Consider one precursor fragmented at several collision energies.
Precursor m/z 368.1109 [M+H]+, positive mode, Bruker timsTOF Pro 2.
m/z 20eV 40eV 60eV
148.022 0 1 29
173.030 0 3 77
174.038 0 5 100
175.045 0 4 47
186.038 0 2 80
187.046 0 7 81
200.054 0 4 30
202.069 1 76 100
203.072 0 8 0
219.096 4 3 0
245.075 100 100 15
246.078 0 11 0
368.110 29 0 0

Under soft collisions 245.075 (C13H13N2OS+) leads; under hard collisions 202.069 (C12H12NS+) leads.
Main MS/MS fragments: 245.075 C13H13N2OS+; 202.069 C12H12NS+; 200.054 C12H10NS+; 186.038 C11H8NS+; 175.045 C10H9NS+; 174.038 C10H8NS+; 148.022 C8H6NS+. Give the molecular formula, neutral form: C16H21N3O3S2. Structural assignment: CS(=O)(=O)CCNC(=O)N1CCC(c2nc3ccccc3s2)CC1.
